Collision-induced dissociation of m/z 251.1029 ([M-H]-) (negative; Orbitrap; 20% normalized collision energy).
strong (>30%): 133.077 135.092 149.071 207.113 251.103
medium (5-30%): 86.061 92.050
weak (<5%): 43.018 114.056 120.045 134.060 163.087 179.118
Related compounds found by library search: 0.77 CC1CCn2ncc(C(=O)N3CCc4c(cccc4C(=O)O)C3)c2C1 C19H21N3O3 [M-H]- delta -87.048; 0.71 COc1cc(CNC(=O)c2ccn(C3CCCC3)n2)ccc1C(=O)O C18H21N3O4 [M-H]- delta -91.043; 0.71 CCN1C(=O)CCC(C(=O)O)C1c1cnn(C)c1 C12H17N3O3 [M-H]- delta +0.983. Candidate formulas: C7H17ClN6O2 (+0.1 ppm), C13H17FN2S (+2.1 ppm), C12H16N2O4 (-3.3 ppm); 6 CHNOPSFCl formulas within 5 ppm. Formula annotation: C12H16N2O4. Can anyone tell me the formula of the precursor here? C12H15N2O4-. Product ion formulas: 207.113 C11H15N2O2-; 135.092 C8H11N2-; 133.077 C8H9N2-. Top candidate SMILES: Cc1nc(C(=O)N(C)CC(C)O)ccc1C(=O)O.
